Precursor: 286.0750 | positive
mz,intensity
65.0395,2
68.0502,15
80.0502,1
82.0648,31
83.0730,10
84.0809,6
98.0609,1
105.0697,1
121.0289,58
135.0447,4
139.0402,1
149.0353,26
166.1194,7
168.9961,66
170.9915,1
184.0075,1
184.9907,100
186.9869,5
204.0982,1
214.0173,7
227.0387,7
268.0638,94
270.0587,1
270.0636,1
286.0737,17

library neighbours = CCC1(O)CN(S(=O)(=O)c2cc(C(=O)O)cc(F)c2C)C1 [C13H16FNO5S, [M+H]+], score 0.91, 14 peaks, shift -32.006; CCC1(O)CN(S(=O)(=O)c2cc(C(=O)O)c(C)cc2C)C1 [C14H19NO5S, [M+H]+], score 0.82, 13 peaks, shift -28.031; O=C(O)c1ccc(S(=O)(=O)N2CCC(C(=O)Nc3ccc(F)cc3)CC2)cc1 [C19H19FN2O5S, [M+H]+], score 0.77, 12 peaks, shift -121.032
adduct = [M+H]+
candidate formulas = C7H14Cl2FN7 (+1.9 ppm), C8H11F4N5S (+2.1 ppm), C12H15NO5S (+2.2 ppm), C15H12ClN3O (+2.9 ppm); 34 CHNOPSFCl formulas within 10 ppm
formula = C12H15NO5S
precursor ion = C12H16NO5S+
fragments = 268.0638 C12H14NO4S+; 184.9907 C7H5O4S+; 168.9961 C7H5O3S+; 121.0289 C7H5O2+; 82.0648 C5H8N+
neutral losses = H2O (water) to 268.0638
smiles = CCC1(O)CN(S(=O)(=O)c2ccc(C(=O)O)cc2)C1
instrument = Bruker timsTOF Pro 2
collision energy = 20 eV
ccs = 162.9
